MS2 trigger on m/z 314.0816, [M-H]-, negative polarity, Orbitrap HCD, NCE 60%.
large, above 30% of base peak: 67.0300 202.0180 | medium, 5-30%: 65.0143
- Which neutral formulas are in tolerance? C15H14ClN5O (+0.6 ppm), C12H14F5NO3 (-1.6 ppm), C20H13NO3 (-2.1 ppm); 26 CHNOPSFCl formulas within 5 ppm
- Candidate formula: C15H14ClN5O
- Report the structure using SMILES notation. N#Cc1c(N)nc(N2CCOCC2)nc1-c1ccc(Cl)cc1
